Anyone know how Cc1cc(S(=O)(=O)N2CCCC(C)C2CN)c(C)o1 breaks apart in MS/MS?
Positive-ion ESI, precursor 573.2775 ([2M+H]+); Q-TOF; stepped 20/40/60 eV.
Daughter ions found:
83.0848=4 "C6H11+"
95.0870=3 "C7H11+"
110.0951=4 "C7H12N+"
111.0451=4
112.1139=4 "C7H14N+"
159.0124=31 "C6H7O3S+"
287.1422=100 "C13H23N2O3S+"
CCS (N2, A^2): 239.9
